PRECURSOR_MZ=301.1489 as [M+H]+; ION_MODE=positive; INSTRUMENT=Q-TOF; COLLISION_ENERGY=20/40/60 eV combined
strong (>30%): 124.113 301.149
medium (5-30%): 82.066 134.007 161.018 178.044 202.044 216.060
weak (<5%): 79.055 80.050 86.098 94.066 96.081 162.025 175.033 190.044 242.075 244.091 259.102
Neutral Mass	300.1409
Formula	C16H20N4S
Rdbe	9
Smiles	CC1CC(Nc2cncc(-c3cccs3)n2)CN1C1CC1
